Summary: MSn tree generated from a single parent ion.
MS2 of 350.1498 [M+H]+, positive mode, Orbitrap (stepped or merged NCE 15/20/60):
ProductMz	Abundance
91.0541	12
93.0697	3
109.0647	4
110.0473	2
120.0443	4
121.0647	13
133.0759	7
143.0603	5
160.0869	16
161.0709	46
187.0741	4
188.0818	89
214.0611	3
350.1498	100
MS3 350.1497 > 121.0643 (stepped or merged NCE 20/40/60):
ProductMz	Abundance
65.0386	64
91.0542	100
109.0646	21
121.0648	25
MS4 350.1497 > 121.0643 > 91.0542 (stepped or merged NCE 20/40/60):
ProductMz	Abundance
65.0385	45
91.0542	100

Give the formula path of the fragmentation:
C20H20N3O3+ -(C12H11N3O2)-> C8H9O+ -(CH2O)-> C7H7+
Molecular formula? C20H19N3O3
Structure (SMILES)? n1cc(NC(=O)CCc2ccccc2OC)cnc1-c1cccc(O)c1
